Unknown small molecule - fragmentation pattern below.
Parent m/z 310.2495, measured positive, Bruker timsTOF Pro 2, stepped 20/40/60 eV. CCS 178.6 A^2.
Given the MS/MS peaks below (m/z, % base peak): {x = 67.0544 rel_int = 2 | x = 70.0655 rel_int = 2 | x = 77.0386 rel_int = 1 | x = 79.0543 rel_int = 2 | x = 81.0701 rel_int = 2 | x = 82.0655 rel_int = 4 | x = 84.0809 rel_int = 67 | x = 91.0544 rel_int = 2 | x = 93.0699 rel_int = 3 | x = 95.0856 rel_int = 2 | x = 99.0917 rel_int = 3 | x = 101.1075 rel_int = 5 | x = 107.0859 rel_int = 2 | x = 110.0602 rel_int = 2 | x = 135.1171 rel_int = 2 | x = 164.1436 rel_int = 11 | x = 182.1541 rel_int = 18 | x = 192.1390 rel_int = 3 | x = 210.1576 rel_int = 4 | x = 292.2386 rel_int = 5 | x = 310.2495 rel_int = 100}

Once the [M+H]+ adduct is accounted for, M = 310.2495 - 1.0073 = 309.2422 Da.
Q: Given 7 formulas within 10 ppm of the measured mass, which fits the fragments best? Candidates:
C10H31N9S -0.3 ppm, 55%
C17H31N3O2 +1.9 ppm, 97%
C10H28FN9O +6.9 ppm, 63%
Fragment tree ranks C17H31N3O2 first (+1.9 ppm, RDBE 4).
Proposed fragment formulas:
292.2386 C17H30N3O+, loss of water (H2O)
182.1541 C11H20NO+, loss of C6H12N2O
164.1436 C11H18N+, loss of C6H14N2O2
101.1075 C5H13N2+, loss of C12H19NO2
84.0809 C5H10N+, loss of C12H22N2O2
These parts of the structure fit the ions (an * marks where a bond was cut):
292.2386 *C1CCCCC1C1CCCN1CC(=O)N1CCN(C)CC1
182.1541 *CN1CCCC1C1CCCCC1O
164.1436 *CN1CCCC1C1CCCCC1*
101.1075 *N1CCN(C)CC1
What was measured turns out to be CN1CCN(C(=O)CN2CCCC2C2CCCCC2O)CC1, i.e. C17H31N3O2.
Some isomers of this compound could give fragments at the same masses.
